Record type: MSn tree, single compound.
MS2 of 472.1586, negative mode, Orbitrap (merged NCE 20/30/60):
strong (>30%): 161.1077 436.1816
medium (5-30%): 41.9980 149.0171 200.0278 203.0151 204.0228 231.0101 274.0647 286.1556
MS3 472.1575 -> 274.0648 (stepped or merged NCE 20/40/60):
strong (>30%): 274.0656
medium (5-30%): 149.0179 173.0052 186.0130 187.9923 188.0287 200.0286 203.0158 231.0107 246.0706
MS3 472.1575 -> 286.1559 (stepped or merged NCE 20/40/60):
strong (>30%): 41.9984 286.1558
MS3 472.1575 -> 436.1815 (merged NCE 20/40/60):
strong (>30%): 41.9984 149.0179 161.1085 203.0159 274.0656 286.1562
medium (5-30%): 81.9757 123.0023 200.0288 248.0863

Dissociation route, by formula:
C23H27ClN5O2S- -(C10H15ClN2)-> C13H12N3O2S-
C23H27ClN5O2S- -(C7H7ClN2S)-> C16H20N3O2-
C23H27ClN5O2S- -(ClH)-> C23H26N5O2S-
Q: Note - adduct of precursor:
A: [M+Cl]-
Q: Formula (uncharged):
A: C23H27N5O2S
Q: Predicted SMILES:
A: n1cc(C(=O)NC(CCC)C(=O)Nc2cccc(N3CCCC3)c2)cc2c(C)nsc12
